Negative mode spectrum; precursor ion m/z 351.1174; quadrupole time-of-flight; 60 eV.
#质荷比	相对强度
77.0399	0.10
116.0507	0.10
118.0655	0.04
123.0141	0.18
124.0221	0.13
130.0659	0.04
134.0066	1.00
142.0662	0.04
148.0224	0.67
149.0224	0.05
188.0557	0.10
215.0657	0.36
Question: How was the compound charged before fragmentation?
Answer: [M-H]-
Question: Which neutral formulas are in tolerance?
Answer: C20H20N2O2S (+0.4 ppm), C15H23F2O5P (-1.3 ppm), C10H18F2N8O2S (+1.5 ppm), C17H21FN2O3S (-2.9 ppm), C8H17F5N8S (+8.4 ppm); 89 CHNOPSFCl formulas within 10 ppm
Question: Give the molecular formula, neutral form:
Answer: C20H20N2O2S
Question: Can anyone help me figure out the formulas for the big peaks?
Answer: 215.0657 C12H11N2S-, 148.0224 C8H6NS-, 142.0662 C10H8N-, 134.0066 C7H4NS-, 130.0659 C9H8N-, 118.0655 C8H8N-, 116.0507 C8H6N-, 77.0399 C6H5-
Question: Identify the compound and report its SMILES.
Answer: O=C(O)c1ccccc1CN1CCC(c2nc3ccccc3s2)CC1
